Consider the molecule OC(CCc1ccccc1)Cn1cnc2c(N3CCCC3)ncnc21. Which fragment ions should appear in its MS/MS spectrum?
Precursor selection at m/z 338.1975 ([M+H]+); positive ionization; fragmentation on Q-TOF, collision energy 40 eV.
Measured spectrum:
mz,intensity,formula
91.0545,4,C7H7+
145.0652,11,
148.0623,14,C6H6N5+
188.0932,4,C9H10N5+
190.1092,100,C9H12N5+
338.1980,18,C19H24N5O+
Collision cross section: 185.6
